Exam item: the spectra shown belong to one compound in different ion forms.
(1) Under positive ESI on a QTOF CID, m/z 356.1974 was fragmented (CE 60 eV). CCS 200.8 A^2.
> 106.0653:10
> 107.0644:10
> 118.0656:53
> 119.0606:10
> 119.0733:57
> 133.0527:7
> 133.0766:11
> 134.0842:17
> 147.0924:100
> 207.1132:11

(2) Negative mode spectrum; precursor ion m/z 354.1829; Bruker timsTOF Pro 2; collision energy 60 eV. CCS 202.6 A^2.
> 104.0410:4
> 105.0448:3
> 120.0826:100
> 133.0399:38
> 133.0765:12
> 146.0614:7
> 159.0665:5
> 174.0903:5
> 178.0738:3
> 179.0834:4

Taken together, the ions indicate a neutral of 355.1901 from 356.1974 as [M+H]+, 355.1902 from 354.1829 as [M-H]-.
Question: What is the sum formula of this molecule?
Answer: C20H25N3O3
Question: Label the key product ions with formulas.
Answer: from the [M+H]+ precursor, 207.1132 C11H15N2O2+; 147.0924 C9H11N2+; 134.0842 C8H10N2+; 119.0733 C8H9N+; 118.0656 C8H8N+
Question: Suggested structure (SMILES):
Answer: C(=O)(COC)Nc1ccc(NC(C)C(=O)Nc2cc(C)ccc2C)cc1
